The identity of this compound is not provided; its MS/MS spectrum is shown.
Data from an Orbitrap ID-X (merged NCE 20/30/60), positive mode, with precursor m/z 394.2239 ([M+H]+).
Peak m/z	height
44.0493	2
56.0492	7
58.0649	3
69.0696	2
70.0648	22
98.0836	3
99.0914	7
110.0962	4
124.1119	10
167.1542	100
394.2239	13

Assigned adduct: [M+H]+. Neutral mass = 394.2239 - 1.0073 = 393.2166 Da.
There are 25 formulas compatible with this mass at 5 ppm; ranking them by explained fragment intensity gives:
C22H27N5O2 +0.4 ppm, 100%
C19H31ClF3N3 +1.9 ppm, 100%
C16H33Cl2N7 -2.1 ppm, 100%
C17H28ClN9 +2.6 ppm, 100%
Coverage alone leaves C22H27N5O2 and C16H33Cl2N7 tied. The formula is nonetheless C22H27N5O2 (+0.4 ppm, RDBE 12).
Top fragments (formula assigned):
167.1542 C10H19N2+, loss of C12H9N3O2
124.1119 C8H14N+, loss of C14H14N4O2
110.0962 C7H12N+, loss of C15H16N4O2
99.0914 C5H11N2+, loss of C17H17N3O2
98.0836 C5H10N2+, loss of C17H18N3O2
70.0648 C4H8N+, loss of C18H20N4O2
56.0492 C3H6N+, loss of C19H22N4O2
Top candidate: 1-cyclopentyl-4-{[5-(5-methyl-3-phenyl-1,2-oxazol-4-yl)-1,3,4-oxadiazol-2-yl]methyl}piperazine, C22H27N5O2, SMILES c1(-c2ccccc2)noc(C)c1-c1nnc(CN2CCN(C3CCCC3)CC2)o1
